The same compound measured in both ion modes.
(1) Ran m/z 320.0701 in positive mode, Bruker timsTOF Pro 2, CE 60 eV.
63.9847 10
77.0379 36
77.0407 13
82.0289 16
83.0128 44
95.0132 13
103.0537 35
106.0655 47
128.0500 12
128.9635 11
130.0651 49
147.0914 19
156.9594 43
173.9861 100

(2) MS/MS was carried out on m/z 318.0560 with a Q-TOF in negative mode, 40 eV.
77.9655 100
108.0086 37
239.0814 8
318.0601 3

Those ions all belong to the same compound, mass 319.0628 from 320.0701 as [M+H]+, 319.0633 from 318.0560 as [M-H]-.
Formula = C14H13N3O4S
Fragments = from the [M+H]+ precursor, 147.0914 C9H11N2+, 128.9635 C4HO3S+, 103.0537 C8H7+, 82.0289 C4H4NO+, 77.0379 C6H5+
Smiles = NS(=O)(=O)c1cc(-c2nc(CCc3ccccc3)no2)co1
